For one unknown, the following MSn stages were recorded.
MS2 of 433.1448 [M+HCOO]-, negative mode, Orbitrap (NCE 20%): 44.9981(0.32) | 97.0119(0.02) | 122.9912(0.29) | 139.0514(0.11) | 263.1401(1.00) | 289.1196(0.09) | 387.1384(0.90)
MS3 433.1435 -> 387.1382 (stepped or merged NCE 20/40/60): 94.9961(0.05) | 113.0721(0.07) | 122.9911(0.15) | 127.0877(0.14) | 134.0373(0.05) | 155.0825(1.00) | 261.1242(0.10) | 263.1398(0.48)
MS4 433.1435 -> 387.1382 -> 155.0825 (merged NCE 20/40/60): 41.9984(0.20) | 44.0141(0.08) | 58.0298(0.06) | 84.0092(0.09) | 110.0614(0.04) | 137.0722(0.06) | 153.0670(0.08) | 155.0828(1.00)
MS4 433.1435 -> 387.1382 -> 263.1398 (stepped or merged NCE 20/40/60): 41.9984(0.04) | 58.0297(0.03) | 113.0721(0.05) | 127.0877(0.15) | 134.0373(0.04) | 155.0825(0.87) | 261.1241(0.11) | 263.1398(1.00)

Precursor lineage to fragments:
C21H25N2O6S- -(CH2O2)-> C20H23N2O4S- -(C13H12O2S)-> C7H11N2O2-
C21H25N2O6S- -(CH2O2)-> C20H23N2O4S- -(C6H4OS)-> C14H19N2O3-
{"formula": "C20H24N2O4S", "smiles": "COc1ccc(C(O)CNC(=O)C2CCCN2C(=O)Cc2cccs2)cc1"}
